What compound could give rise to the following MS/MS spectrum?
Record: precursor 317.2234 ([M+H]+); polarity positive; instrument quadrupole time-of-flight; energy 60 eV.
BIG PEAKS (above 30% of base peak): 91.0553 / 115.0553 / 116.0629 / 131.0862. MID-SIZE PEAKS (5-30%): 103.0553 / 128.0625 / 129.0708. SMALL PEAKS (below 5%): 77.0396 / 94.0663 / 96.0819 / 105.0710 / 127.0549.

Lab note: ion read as [M+H]+, so M = 317.2234 - 1.0073 = 316.2161 Da.
Searched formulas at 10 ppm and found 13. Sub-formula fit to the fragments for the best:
C19H28N2O2 +3.3 ppm, 100%
C14H26F2N6 -8.2 ppm, 57%
C12H25FN8O +8.2 ppm, 55%
C24H28 -9.4 ppm, 98%
Fragment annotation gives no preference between C19H28N2O2 and C24H28; C19H28N2O2 is the formula (+3.3 ppm, RDBE 7).
Diagnostic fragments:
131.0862 C10H11+, loss of C9H18N2O2
129.0708 C10H9+, loss of C9H20N2O2
128.0625 C10H8+, loss of C9H21N2O2
116.0629 C9H8+, loss of C10H21N2O2
115.0553 C9H7+, loss of C10H22N2O2
103.0553 C8H7+, loss of C11H22N2O2
91.0553 C7H7+, loss of C12H22N2O2; benzyl/tropylium
The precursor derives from 2-{1-[(3-cyclopropylphenyl)methyl]-3-hydroxypiperidin-3-yl}-N,N-dimethylacetamide (C19H28N2O2), SMILES CN(C)C(=O)CC1(O)CCCN(Cc2cccc(C3CC3)c2)C1.
